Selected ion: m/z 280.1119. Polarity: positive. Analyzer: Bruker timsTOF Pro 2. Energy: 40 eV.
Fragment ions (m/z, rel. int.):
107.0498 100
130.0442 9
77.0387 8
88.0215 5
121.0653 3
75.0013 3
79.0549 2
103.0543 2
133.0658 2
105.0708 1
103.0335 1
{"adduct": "[M+H]+", "formula": "C13H17N3O2S", "groups": "phenol, alcohol, aniline nitrogen, benzene ring", "smiles": "CCc1nsc(NC(CO)Cc2ccc(O)cc2)n1"}
